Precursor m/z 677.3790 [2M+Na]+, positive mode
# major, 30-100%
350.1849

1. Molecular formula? C19H25N3O2
2. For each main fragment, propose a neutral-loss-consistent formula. 350.1849 C19H25N3NaO2+
3. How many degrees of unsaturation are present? 9
4. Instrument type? Bruker timsTOF Pro 2
5. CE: 40 eV
6. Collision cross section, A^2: 256.1
